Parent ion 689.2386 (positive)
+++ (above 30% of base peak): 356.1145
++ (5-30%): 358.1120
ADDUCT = [2M+Na]+
NEUTRAL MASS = 333.1244
FORMULA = C17H20ClN3O2
PRECURSOR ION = C34H40Cl2N6NaO4+
INSTRUMENT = Bruker timsTOF Pro 2
COLLISION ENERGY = 40 eV
CCS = 241.5
